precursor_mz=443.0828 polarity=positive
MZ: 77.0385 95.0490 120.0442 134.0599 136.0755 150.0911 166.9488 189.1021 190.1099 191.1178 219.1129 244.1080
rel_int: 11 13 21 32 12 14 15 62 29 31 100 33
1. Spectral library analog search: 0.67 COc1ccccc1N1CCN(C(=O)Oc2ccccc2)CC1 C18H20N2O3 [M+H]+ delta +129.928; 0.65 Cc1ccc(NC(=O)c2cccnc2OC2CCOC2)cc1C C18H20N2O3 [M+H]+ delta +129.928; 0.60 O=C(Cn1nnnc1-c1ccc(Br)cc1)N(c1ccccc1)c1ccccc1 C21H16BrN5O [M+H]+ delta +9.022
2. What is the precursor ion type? [M+H]+
3. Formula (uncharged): C19H19BrN6O2
4. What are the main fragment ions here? 219.1129 C12H15N2O2+, 191.1178 C11H15N2O+, 189.1021 C11H13N2O+, 150.0911 C9H12NO+, 136.0755 C8H10NO+, 134.0599 C8H8NO+, 120.0442 C7H6NO+, 95.0490 C6H7O+
5. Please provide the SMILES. COc1ccccc1N1CCN(C(=O)c2nnn(-c3ccc(Br)cc3)n2)CC1
6. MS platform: Orbitrap ID-X, MSn scans merged into one pseudo-MS2
7. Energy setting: NCE 20/30/40/60 merged
